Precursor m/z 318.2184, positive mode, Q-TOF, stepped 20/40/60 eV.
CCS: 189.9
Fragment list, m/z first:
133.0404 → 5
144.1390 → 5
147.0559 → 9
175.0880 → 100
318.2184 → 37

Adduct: [M+H]+
Neutral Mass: 317.2103
Precursor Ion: C18H28N3O2+
Fragments: 175.0880 C10H11N2O+, 147.0559 C8H7N2O+, 144.1390 C8H18NO+, 133.0404 C7H5N2O+
Formula: C18H27N3O2
Smiles: CC(C)COC1CCN(C(=O)Nc2cnc3c(c2)CCCC3)C1
